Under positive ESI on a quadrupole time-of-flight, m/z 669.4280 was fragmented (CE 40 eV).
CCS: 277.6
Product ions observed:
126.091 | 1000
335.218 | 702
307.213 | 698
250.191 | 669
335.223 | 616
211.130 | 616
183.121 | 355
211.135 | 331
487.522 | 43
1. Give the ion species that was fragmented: [2M+H]+
2. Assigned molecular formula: C16H26N6O2
3. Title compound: 4-(2-cyclohexylacetamido)-N-(1H-1,2,3,4-tetrazol-5-yl)cyclohexane-1-carboxamide
4. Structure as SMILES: C1CCCC(CC(=O)NC2CCC(C(=O)Nc3nnn[nH]3)CC2)C1
